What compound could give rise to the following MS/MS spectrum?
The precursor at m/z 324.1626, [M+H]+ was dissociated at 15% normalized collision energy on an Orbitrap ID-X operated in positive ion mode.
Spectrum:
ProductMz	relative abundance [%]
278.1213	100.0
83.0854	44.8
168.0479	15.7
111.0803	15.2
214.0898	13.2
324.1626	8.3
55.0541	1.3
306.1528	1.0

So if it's [M+H]+, the molecule itself is 324.1626 - 1.0073 = 323.1553 Da.
The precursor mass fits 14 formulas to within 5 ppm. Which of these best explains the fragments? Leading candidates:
C17H25NO3S -0.6 ppm, 100%
C15H19F2N5O -1.4 ppm, 92%
C11H26N5O2PS +2.6 ppm, 99%
C10H22FN7O2S +4.2 ppm, 99%
Result: C17H25NO3S (-0.6 ppm, RDBE 6). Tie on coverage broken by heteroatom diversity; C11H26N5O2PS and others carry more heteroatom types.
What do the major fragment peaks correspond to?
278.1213 C15H20NO2S+, loss of ethanol (C2H6O)
214.0898 C10H16NO2S+, loss of C7H10O
168.0479 C8H10NOS+, loss of C9H16O2
111.0803 C7H11O+, loss of C10H15NO2S
83.0854 C6H11+, loss of C11H15NO3S
Matched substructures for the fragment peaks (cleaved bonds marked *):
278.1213 *C(=O)c1cc(C(C)C)sc1NC(=O)C1CCCCC1
214.0898 *Nc1sc(C(C)C)cc1C(=O)OCC
111.0803 *C(=O)C1CCCCC1
83.0854 *C1CCCCC1
It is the C17H25NO3S compound drawn as CCOC(=O)c1cc(C(C)C)sc1NC(=O)C1CCCCC1.
